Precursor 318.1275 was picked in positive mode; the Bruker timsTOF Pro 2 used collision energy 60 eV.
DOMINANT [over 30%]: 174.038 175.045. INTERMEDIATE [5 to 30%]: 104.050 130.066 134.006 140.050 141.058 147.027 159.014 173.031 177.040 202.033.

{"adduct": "[M+H]+", "formula": "C16H19N3O2S", "smiles": "CCNC(=O)C(C)NC(=O)c1ccc(-c2nc(C)cs2)cc1", "name": "N-ethyl-2-{[4-(4-methyl-1,3-thiazol-2-yl)phenyl]formamido}propanamide"}
